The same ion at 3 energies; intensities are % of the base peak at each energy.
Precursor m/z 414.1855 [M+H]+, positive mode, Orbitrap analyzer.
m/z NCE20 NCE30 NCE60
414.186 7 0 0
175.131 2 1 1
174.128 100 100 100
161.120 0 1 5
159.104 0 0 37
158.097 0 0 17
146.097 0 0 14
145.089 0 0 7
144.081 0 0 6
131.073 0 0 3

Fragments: 174.128 C12H16N+, 159.104 C11H13N+, 158.097 C11H12N+, 146.097 C10H12N+
Formula: C22H27N3O3S
Smiles: Cc1cc(C)c2c(c1)N(CC(=O)N1c3ccc(S(N)(=O)=O)cc3CC1C)CCC2
